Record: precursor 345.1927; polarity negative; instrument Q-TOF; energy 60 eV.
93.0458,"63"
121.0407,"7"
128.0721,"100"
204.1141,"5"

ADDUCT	[M-H]-
FORMULA	C18H26N4O3
PRECURSOR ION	C18H25N4O3-
FRAGMENTS	204.1141 C11H14N3O-; 121.0407 C6H5N2O-; 93.0458 C5H5N2-
SMILES	O=C(Nc1cnccc1CO)C1CCCN(C(=O)NC2CCCC2)C1
